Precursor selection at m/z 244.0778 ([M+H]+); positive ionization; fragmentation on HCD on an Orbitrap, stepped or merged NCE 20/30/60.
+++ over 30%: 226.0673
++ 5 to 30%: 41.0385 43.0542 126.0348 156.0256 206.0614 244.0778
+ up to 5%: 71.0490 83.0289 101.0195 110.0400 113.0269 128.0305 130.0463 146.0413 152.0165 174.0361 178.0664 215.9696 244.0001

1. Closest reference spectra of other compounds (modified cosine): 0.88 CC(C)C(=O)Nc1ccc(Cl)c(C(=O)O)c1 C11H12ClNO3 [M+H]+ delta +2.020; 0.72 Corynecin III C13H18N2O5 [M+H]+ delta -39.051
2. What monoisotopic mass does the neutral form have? 243.0707
3. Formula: C11H11F2NO3
4. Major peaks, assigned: 226.0673 C11H10F2NO2+, 156.0256 C7H4F2NO+, 43.0542 C3H7+
5. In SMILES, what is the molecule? CC(C)C(=O)Nc1cc(C(=O)O)c(F)cc1F
6. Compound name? 2,4-difluoro-5-(2-methylpropanamido)benzoic acid
